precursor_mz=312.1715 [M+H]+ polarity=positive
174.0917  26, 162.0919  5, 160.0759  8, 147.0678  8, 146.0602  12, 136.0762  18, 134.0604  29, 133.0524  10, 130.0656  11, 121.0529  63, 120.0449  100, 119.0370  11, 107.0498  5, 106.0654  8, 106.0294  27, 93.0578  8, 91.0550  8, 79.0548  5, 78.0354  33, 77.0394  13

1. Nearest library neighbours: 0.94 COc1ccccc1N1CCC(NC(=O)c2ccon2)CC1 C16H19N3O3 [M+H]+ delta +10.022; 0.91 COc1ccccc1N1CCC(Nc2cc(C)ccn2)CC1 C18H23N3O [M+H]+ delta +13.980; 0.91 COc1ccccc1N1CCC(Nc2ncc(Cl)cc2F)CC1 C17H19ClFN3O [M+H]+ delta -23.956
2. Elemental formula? C18H21N3O2
3. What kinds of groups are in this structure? amide, methoxy, aniline nitrogen, benzene ring, pyridine, piperidine
4. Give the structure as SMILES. c1ncccc1C(=O)NC1CCN(c2ccccc2OC)CC1
5. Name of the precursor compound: N-[1-(2-methoxyphenyl)piperidin-4-yl]pyridine-3-carboxamide
6. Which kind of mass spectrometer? Bruker timsTOF Pro 2
7. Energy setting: 60 eV
8. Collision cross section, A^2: 175.5
